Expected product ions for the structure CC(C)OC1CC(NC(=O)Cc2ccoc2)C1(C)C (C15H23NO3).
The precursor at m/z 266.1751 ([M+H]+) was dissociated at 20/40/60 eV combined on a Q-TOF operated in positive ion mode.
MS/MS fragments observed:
30-100%: 81.0706 [C6H9+]. 5-30%: 77.0394 [C6H5+] / 79.0550 [C6H7+] / 98.0971 [C6H12N+] / 99.0810 [C6H11O+] / 266.1757 [C15H24NO3+]. 0-5%: 81.0347 [C5H5O+] / 126.0555 [C6H8NO2+] / 206.1177 [C12H16NO2+].
